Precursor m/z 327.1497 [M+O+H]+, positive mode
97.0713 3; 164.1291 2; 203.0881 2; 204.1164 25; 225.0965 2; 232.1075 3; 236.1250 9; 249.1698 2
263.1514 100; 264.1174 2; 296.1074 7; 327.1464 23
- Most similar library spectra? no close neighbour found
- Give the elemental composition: C14H22N4O2S
- Report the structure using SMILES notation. CNC(=O)C(CCSC)NC(=O)c1cnc2n1CCCC2
- Which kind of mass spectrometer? Bruker timsTOF Pro 2
- Collision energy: 20 eV
- Collision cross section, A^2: 177.9
